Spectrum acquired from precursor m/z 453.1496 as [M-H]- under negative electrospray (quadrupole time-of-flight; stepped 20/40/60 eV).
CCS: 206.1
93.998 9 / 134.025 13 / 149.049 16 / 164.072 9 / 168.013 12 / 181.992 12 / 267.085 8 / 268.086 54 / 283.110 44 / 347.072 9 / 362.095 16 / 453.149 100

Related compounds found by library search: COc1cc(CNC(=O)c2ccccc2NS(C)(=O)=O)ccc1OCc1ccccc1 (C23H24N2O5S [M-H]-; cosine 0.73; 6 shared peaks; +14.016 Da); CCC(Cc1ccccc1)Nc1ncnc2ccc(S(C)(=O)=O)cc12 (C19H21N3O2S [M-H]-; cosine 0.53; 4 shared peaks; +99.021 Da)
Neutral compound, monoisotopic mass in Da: 454.1562
Formula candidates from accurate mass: C24H26N2O5S (+1.4 ppm), C23H31ClO5S (-2.6 ppm), C14H32FN2O9PS (+4.1 ppm), C16H31ClN6O3S2 (-4.1 ppm); 279 CHNOPSFCl formulas within 10 ppm
Which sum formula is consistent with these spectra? C24H26N2O5S
Elemental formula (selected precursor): C24H25N2O5S-
Which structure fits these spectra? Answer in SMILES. COc1cc(CN(C)C(=O)c2ccccc2NS(C)(=O)=O)ccc1OCc1ccccc1
